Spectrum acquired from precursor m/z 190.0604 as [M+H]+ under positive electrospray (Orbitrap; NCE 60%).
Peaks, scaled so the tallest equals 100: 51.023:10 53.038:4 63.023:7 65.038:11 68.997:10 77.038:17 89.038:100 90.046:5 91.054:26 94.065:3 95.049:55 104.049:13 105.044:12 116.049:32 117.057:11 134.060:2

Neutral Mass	189.0538
Precursor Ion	C9H8N3O2+
Fragments	77.038 C6H5+
Diagnostic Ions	77.038 = phenyl
Formula	C9H7N3O2
Rdbe	8
Groups	carboxylic acid, benzene ring
Smiles	O=C(O)c1cn(-c2ccccc2)nn1
